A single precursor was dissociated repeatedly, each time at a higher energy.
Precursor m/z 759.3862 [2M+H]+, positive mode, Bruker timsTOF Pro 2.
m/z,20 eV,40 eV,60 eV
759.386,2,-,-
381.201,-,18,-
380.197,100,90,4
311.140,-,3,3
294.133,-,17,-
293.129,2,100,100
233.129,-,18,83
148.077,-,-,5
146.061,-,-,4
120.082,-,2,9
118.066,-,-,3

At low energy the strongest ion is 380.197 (C22H26N3O3+), but at high energy 293.129 (C18H17N2O2+) outgrows it.
fragments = 380.197 C22H26N3O3+, 293.129 C18H17N2O2+, 233.129 C13H17N2O2+
formula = C22H25N3O3
smiles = Cc1ccc(C(=O)N2CCOCC2)cc1NCC(=O)N1CCc2ccccc21
name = 1-(2,3-dihydro-1H-indol-1-yl)-2-{[2-methyl-5-(morpholine-4-carbonyl)phenyl]amino}ethan-1-one
